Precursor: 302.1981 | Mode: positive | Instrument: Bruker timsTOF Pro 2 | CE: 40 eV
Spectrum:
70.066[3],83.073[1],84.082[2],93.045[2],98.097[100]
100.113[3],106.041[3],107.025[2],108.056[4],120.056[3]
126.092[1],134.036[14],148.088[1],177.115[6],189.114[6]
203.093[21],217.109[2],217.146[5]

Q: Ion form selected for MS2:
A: [M+H]+
Q: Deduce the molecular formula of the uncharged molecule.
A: C16H23N5O
Q: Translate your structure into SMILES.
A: CCN(CC(=O)Nc1ccc2nnc(C(C)C)n2c1)C1CC1
